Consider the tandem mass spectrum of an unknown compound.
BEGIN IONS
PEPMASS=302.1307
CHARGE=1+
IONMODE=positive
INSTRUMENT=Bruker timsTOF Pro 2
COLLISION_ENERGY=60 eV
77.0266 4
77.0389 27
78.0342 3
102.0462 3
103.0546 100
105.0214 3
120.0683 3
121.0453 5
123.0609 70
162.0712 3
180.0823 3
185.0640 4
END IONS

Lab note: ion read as [M+H]+, so M = 302.1307 - 1.0073 = 301.1234 Da.
Mass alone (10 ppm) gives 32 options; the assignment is C16H16FN3O2, error +2.6 ppm, RDBE 10.
Peak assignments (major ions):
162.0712 C10H9FN+, loss of C6H8N2O2
123.0609 C8H8F+, loss of C8H9N3O2
121.0453 C8H6F+, loss of C8H11N3O2
105.0214 C6H3NO+, loss of C10H14FN2O
103.0546 C8H7+, loss of C8H10FN3O2
77.0389 C6H5+, loss of C10H12FN3O2; phenyl
77.0266 C5H3N+, loss of C11H14FN2O2
Matched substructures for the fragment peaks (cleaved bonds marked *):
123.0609 *CCc1ccc(F)cc1
121.0453 *CCc1ccc(F)cc1
103.0546 *CCc1ccc(*)cc1
77.0389 *c1ccc(*)cc1
It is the C16H16FN3O2 compound drawn as CN(CCc1ccc(F)cc1)C(=O)c1ccc(C(N)=O)nc1.
